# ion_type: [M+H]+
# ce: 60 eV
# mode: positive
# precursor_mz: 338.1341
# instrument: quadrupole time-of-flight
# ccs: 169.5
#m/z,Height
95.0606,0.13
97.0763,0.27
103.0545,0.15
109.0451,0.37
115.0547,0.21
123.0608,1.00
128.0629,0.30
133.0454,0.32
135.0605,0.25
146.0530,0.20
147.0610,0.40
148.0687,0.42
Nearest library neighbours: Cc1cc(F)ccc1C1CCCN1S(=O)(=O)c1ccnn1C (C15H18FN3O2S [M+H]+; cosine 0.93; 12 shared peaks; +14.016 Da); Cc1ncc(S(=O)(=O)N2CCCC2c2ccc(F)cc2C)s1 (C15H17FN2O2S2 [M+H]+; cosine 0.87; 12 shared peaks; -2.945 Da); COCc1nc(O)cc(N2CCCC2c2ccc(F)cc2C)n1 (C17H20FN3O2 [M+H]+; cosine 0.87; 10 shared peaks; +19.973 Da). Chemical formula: C16H20FN3O2S. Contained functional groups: sulfonamide; benzene ring; pyrrolidine; pyrazole; aryl fluoride. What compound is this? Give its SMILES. Cc1cc(F)ccc1C1CCCN1S(=O)(=O)c1c(C)cnn1C.
